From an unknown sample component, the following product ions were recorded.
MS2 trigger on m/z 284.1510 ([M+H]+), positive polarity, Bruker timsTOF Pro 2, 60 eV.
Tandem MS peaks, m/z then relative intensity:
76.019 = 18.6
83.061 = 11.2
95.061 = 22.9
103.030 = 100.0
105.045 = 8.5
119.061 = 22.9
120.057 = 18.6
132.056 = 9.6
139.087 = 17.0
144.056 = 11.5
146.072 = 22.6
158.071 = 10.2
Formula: C15H17N5O
Smiles: Cc1cnn(CC2CN(c3cc(C#N)ccn3)CCO2)c1
